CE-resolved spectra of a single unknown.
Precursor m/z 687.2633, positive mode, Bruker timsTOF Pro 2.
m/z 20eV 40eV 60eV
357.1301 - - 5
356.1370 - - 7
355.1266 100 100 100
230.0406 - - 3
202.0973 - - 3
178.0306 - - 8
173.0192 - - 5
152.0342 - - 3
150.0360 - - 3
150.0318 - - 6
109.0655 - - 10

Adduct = [2M+Na]+
Formula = C17H20N2O5
Smiles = c1cc(OCC(N)=O)c(OC)cc1C(=O)NC(C)Cc1ccco1
